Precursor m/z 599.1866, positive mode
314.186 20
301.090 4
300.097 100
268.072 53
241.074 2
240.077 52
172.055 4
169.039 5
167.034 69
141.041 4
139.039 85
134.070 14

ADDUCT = [2M+H]+
FORMULA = C15H13N3O4
PRECURSOR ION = C30H27N6O8+
FRAGMENTS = 300.097 C15H14N3O4+, 268.072 C14H10N3O3+, 240.077 C13H10N3O2+, 167.034 C8H7O4+, 139.039 C7H7O3+, 134.070 C7H8N3+
GROUPS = ester; amide; methoxy; benzene ring; furan; pyrazole
SMILES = COC(=O)Cc1occc1C(=O)Nc1ccc2[nH]ncc2c1
INSTRUMENT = Bruker timsTOF Pro 2
COLLISION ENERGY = 40 eV
CCS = 241.5
